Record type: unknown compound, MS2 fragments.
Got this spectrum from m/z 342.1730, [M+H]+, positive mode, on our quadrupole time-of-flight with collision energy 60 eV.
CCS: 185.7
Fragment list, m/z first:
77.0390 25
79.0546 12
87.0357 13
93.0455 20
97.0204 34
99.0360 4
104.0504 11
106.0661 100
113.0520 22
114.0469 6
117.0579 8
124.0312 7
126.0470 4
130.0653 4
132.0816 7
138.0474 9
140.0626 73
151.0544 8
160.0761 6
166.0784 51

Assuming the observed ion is [M+H]+, M is 342.1730 - 1.0073 = 341.1657 Da.
With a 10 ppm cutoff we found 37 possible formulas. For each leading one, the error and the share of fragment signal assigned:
C18H20FN5O +1.6 ppm, 100%
C15H21F2N5O2 -1.8 ppm, 98%
C16H25FN3O2P -3.3 ppm, 98%
C17H25ClFN3O -3.8 ppm, 98%
Fragments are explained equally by C18H20FN5O and C15H21F2N5O2; identified formula C18H20FN5O (+1.6 ppm, RDBE 11).
Taking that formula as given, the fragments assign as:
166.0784 C8H9FN3+, loss of C10H12N2O
140.0626 C6H7FN3+, loss of C12H14N2O
138.0474 C6H5FN3+, loss of C12H16N2O
124.0312 C5H3FN3+, loss of C13H18N2O
97.0204 C4H2FN2+, loss of C14H19N3O
79.0546 C6H7+, loss of C12H14FN5O
77.0390 C6H5+, loss of C12H16FN5O; phenyl
Which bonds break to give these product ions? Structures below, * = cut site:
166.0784 *CCN(CC*)c1cc(F)ncn1
97.0204 *c1cc(F)ncn1
79.0546 *c1ccccc1
77.0390 *c1ccccc1
Spectrum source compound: O=C1C(N2CCN(c3cc(F)ncn3)CC2)CCN1c1ccccc1, C18H20FN5O.
A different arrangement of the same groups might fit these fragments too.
